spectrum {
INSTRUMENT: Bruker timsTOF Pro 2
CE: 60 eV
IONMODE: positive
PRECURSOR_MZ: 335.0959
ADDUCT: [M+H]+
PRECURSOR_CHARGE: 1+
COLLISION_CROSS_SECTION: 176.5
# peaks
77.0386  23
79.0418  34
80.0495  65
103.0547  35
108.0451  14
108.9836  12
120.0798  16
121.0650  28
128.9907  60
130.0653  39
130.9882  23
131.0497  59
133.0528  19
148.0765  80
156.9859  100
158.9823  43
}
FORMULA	C17H16ClFN2O2
PRECURSOR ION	C17H17ClFN2O2+
SMILES	CN(C(=O)c1ccc(Cl)cc1F)C1CCOC1c1cccnc1
